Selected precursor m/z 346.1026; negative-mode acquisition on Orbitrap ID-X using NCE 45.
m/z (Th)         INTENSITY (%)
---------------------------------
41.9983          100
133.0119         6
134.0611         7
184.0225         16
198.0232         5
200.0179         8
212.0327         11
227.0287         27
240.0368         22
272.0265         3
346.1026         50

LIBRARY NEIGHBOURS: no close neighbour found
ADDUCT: [M-H]-
NEUTRAL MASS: 347.1092
FORMULA: C20H17N3OS
FRAGMENTS: 240.0368 C13H8N2OS-, 227.0287 C12H7N2OS-, 41.9983 CNO-
SMILES: Cc1cccc(NCc2nc3scc(-c4ccccc4)c3c(=O)[nH]2)c1
